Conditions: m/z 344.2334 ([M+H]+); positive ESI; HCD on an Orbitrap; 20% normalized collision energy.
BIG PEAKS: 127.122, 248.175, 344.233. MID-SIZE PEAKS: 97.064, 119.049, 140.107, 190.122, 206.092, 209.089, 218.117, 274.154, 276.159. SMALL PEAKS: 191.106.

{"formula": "C20H29N3O2", "smiles": "CC1(C)CC1C(=O)N1CCC(c2nccc(C3CCOCC3)n2)CC1"}
